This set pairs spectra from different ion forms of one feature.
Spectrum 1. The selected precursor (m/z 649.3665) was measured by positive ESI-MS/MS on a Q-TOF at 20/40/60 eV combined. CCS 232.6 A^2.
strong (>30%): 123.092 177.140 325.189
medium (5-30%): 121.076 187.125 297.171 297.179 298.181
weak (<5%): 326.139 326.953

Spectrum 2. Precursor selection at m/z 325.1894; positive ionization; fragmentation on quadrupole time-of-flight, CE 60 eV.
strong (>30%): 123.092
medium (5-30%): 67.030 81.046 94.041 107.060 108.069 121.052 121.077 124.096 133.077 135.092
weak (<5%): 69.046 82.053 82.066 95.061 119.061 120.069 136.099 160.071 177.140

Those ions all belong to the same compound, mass 324.1796 from 649.3665 as [2M+H]+; 324.1821 from 325.1894 as [M+H]+.
FORMULA: C16H20N8
FRAGMENTS: from the [2M+H]+ precursor, 325.189 C16H21N8+; 187.125 C12H15N2+; 177.140 C11H17N2+; 123.092 C7H11N2+; 121.076 C7H9N2+
NAME: 1-(cyclopropylmethyl)-2-(3,3-dimethyl-1-{[1,2,3,4]tetrazolo[1,5-a]pyrazin-8-yl}azetidin-2-yl)-1H-imidazole
SMILES: CC1(C)CN(c2nccn3nnnc23)C1c1nccn1CC1CC1
